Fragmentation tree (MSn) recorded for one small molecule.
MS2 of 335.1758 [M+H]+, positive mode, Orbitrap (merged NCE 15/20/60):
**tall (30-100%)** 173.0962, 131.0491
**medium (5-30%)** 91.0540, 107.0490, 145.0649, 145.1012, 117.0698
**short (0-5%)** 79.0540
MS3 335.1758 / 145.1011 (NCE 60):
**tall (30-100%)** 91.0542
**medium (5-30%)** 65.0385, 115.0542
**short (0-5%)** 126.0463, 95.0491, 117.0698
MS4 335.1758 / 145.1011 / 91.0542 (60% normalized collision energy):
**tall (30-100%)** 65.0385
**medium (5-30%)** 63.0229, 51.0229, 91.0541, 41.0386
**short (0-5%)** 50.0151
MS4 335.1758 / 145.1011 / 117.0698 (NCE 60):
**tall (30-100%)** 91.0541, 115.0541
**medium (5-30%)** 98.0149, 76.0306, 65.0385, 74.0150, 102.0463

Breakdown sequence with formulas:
C21H23N2O2+, minus C10H10N2O2 gives C11H13+, minus C4H6 gives C7H7+
C21H23N2O2+, minus C10H10N2O2 gives C11H13+, minus C2H4 gives C9H9+
1. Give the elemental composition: C21H22N2O2
2. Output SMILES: N#Cc1ccc(OCCNC2CC3(CCC3)Oc3ccccc32)cc1
